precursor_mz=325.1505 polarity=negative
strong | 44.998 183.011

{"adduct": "[M+HCOO]-", "formula": "C12H24O7", "fragments": "44.998 CHO2-", "class": "Fatty acyl glycosides", "smiles": "CCC(O)CCCOC1OC(CO)C(O)C(O)C1O", "instrument": "Orbitrap ID-X", "collision_energy": "NCE 60%"}
